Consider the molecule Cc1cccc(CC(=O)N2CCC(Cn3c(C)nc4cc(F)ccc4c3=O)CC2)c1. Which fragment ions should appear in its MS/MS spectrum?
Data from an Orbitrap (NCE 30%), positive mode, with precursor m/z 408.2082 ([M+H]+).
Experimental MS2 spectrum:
M/Z	rel_int
98.096	1000
105.070	61
179.061	33
230.154	205
276.151	240
408.207	107
